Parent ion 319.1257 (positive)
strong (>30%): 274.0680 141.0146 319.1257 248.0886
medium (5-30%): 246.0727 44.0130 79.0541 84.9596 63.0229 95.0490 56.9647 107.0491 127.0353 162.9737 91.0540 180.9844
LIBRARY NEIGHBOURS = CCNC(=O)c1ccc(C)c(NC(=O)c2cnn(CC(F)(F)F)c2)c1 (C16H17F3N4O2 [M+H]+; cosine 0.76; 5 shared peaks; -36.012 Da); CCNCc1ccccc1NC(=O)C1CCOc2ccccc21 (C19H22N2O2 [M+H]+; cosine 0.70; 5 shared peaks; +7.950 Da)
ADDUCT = [M+H]+
FORMULA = C17H16F2N2O2
RDBE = 10
SMILES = CCNC(=O)c1ccc(C)c(NC(=O)c2cccc(F)c2F)c1
INSTRUMENT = Orbitrap ID-X, MSn scans merged into one pseudo-MS2
COLLISION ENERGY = merged NCE 20/30/40/60
